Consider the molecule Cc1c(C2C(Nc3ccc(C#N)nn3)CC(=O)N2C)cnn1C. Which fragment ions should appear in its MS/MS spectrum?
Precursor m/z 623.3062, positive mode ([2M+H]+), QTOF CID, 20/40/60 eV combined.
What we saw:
(96.045, 15);(97.076, 18);(157.050, 3);(192.114, 24);(216.089, 79);(281.114, 35);(282.113, 2);(312.158, 100)
